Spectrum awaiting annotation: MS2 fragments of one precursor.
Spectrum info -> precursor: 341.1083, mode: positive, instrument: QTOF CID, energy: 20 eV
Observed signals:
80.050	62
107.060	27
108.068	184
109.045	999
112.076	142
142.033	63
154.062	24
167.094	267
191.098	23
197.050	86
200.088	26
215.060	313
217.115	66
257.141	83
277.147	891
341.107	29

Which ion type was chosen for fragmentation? [M+H]+. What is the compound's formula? C14H17FN4O3S. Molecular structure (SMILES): COC1CN(S(=O)(=O)Cc2ccc(F)cc2)CC1c1c[nH]nn1.
